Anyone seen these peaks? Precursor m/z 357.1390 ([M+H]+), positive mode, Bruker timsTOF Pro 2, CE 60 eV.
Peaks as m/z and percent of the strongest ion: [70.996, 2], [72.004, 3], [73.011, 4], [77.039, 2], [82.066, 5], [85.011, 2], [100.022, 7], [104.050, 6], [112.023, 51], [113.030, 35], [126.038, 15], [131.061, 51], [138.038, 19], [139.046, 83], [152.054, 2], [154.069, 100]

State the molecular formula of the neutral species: C18H20N4O2S. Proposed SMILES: c1(C(C)(CC)NC(=O)Cn2c(=O)cnc3ccccc32)nc(C)cs1.
